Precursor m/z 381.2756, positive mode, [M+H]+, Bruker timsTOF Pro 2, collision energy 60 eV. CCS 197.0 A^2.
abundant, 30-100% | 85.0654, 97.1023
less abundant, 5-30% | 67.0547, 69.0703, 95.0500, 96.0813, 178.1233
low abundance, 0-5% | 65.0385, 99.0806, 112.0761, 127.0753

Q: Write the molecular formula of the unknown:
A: C21H36N2O4
Q: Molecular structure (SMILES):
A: CCC1(C(=O)N2CCC(O)(CNC(=O)C3(CCOC)CC3)CC2)CCCC1
